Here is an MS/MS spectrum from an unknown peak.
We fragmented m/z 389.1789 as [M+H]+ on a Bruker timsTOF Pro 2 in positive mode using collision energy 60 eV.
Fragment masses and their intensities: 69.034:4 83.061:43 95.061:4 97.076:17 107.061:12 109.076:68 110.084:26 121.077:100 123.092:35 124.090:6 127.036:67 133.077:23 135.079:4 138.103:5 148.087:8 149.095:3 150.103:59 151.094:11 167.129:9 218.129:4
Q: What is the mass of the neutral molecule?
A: 388.1711
Q: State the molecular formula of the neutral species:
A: C20H22F2N4O2
Q: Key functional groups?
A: amide, benzene ring, pyrrolidine, imidazole, aryl fluoride
Q: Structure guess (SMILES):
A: N1(C(=O)Cc2cc(F)ccc2F)CC(NC(=O)C2CC2)C(c2nccn2C)C1
